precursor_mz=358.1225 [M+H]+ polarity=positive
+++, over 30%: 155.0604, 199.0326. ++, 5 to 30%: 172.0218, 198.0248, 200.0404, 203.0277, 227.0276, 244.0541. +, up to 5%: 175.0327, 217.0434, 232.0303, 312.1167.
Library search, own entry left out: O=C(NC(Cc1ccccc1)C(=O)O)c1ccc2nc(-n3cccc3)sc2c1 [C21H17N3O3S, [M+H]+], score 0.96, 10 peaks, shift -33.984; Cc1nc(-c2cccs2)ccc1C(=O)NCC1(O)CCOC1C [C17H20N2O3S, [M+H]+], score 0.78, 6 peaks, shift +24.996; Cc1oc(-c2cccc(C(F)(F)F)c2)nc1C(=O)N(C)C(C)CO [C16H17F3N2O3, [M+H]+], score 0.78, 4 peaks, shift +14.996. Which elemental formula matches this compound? C18H19N3O3S. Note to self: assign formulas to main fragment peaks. 227.0276 C12H7N2OS+; 200.0404 C11H8N2S+; 199.0326 C11H7N2S+. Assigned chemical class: Amino acids, peptides, and analogues. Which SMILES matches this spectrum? CCC(C)C(NC(=O)c1ccc2nc(-n3cccc3)sc2c1)C(=O)O. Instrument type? Orbitrap ID-X. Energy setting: 60% (normalized).
